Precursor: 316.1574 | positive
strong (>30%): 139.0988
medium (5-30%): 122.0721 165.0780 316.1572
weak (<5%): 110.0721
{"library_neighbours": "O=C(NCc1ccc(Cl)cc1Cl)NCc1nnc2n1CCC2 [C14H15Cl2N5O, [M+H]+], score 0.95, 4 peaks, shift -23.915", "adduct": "[M+H]+", "formula": "C16H18FN5O", "rdbe": "10", "groups": "urea; benzene ring; aryl fluoride", "smiles": "O=C(NCc1nnc2n1CCC2)NC1(c2cccc(F)c2)CC1", "name": "3-[1-(3-fluorophenyl)cyclopropyl]-1-({5H,6H,7H-pyrrolo[2,1-c][1,2,4]triazol-3-yl}methyl)urea", "instrument": "Bruker timsTOF Pro 2", "collision_energy": "20 eV", "ccs": "172.2"}
